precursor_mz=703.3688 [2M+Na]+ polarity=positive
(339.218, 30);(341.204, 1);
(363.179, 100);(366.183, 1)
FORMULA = C19H24N4O2
PRECURSOR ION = C38H48N8NaO4+
INSTRUMENT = Bruker timsTOF Pro 2
COLLISION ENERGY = 20 eV
CCS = 262.1
